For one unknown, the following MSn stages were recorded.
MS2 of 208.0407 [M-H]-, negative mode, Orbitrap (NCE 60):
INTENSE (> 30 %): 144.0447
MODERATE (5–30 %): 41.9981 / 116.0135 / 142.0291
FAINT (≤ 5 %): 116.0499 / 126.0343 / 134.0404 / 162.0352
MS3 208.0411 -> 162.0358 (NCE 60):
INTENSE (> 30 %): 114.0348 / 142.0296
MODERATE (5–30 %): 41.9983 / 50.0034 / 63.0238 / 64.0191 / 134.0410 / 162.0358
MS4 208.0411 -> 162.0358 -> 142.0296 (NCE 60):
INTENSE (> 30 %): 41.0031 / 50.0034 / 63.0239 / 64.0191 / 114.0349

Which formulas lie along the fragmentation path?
C10H7FNO3- -(CH2O2)-> C9H5FNO- -(FH)-> C9H4NO-
FORMULA: C10H8FNO3
NAME: 7-fluoro-2-oxo-1,2,3,4-tetrahydroquinoline-6-carboxylic acid
SMILES: O=C1CCc2cc(C(=O)O)c(F)cc2N1
